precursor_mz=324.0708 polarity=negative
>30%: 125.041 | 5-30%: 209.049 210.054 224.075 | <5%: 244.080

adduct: [M-H]-
neutral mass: 325.0784
formula: C15H16FNO4S
fragments: 125.041 C7H6FO-
smiles: COc1ccc(S(=O)(=O)Nc2cc(C)ccc2OC)c(F)c1
name: 2-fluoro-4-methoxy-N-(2-methoxy-5-methylphenyl)benzene-1-sulfonamide
instrument: Bruker timsTOF Pro 2
collision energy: 40 eV
ccs: 173.4
